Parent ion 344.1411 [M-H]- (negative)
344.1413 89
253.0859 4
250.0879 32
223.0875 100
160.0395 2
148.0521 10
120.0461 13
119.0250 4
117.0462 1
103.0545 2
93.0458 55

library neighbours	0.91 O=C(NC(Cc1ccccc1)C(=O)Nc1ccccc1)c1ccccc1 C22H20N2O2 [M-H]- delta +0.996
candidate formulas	C11H28N3O5PS (-1.0 ppm), C21H19N3O2 (+1.9 ppm), C10H27N5O4S2 (-6.0 ppm); 59 CHNOPSFCl formulas within 10 ppm
formula	C21H19N3O2
precursor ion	C21H18N3O2-
smiles	O=C(NC(Cc1ccccc1)C(=O)Nc1cccnc1)c1ccccc1
instrument	Bruker timsTOF Pro 2
collision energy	stepped 20/40/60 eV
ccs	184.6
